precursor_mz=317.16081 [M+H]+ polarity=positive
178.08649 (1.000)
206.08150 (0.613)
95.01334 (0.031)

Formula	C16H20N4O3
Smiles	O=C(c1ccco1)N1CCCCC1C(=O)NCc1ccnn1C
Instrument	Orbitrap ID-X
Collision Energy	20% (normalized)
